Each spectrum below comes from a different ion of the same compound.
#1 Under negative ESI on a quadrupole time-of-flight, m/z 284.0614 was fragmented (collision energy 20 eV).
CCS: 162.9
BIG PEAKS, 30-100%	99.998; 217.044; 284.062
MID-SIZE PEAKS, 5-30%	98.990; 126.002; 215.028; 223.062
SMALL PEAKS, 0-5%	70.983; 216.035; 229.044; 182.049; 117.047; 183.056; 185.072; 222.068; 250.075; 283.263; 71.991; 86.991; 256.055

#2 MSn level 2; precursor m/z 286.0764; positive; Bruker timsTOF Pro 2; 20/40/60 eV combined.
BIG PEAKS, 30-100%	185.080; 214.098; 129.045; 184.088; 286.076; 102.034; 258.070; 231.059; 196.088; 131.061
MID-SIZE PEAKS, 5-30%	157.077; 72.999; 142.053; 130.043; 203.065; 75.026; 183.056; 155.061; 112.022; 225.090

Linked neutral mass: 285.0687 from 284.0614 as [M-H]-, 285.0691 from 286.0764 as [M+H]+
Formula	C13H11N5OS
Fragments	from the [M+H]+ precursor, 157.077 C10H9N2+, 142.053 C9H6N2+, 131.061 C8H7N2+, 129.045 C8H5N2+, 102.034 C7H4N+
Smiles	C1(=O)C(Sc2cnn[nH]2)CCN1c1ccc(C#N)cc1
Name	4-[2-oxo-3-(1H-1,2,3-triazol-5-ylsulfanyl)pyrrolidin-1-yl]benzonitrile
